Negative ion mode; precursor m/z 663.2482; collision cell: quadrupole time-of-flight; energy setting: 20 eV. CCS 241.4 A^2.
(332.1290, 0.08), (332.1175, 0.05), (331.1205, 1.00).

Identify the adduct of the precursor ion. [2M-H]-
State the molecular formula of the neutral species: C16H17FN4O3
